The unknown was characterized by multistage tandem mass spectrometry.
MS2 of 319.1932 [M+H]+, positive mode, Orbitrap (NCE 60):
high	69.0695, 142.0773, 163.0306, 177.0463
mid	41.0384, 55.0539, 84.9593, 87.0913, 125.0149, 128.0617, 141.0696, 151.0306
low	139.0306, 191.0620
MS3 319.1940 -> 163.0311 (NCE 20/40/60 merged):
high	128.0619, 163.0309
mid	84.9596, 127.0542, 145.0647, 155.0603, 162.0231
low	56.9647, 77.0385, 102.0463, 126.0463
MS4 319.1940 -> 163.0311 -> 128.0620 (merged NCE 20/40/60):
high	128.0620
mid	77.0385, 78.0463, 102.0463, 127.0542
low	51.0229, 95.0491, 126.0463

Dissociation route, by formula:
C19H28ClN2+ -(C9H20N2)-> C10H8Cl+ -(Cl)-> C10H8+
Q: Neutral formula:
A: C19H27ClN2
Q: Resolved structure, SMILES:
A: CC1(C)CCC(CN2CCNCC2)=C(c2ccc(Cl)cc2)C1
